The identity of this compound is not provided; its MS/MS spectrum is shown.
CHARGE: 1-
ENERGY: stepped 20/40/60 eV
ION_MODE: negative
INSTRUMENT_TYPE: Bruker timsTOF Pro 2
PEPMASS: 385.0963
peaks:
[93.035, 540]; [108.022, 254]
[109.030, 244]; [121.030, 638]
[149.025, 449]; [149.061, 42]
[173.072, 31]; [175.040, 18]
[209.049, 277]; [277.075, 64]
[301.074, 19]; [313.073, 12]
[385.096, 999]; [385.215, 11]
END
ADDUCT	[M-H]-
FORMULA	C20H19ClN2O4
SMILES	CC1Oc2ccccc2OC1C(=O)Nc1ccc(N2CCCC2=O)c(Cl)c1
